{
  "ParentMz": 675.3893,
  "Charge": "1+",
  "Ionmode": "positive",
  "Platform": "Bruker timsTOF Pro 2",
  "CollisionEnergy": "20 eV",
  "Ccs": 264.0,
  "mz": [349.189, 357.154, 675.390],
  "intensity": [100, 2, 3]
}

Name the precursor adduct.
[2M+Na]+
Q: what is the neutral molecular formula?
C20H26N2O2
Report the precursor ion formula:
C40H52N4NaO4+
Major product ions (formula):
349.189 C20H26N2NaO2+
